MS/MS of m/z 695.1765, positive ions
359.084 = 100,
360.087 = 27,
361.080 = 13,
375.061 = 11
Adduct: [2M+Na]+
Formula: C16H17FN2O3S
Precursor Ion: C32H34F2N4NaO6S2+
Instrument: Bruker timsTOF Pro 2
Collision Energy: 20 eV
Ccs: 238.4
